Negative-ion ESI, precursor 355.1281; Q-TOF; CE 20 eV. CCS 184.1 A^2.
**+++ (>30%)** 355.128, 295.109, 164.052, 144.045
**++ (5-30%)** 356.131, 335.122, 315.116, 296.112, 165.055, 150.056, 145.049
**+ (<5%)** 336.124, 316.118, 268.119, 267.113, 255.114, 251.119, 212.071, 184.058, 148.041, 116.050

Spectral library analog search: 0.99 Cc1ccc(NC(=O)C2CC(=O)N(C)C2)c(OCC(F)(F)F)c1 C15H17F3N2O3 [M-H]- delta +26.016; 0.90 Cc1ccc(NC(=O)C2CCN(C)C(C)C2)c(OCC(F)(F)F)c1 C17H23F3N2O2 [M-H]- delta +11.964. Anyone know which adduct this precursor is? [M-H]-. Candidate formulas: C17H19F3N2O3 (+1.7 ppm), C11H21FN4O8 (+2.9 ppm), C10H25ClN8S2 (+6.1 ppm); 82 CHNOPSFCl formulas within 10 ppm. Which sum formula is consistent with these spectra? C17H19F3N2O3. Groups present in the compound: amide; lactam; benzene ring; trifluoromethyl. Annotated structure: Cc1ccc(NC(=O)C2CC(=O)N(C3CC3)C2)c(OCC(F)(F)F)c1.
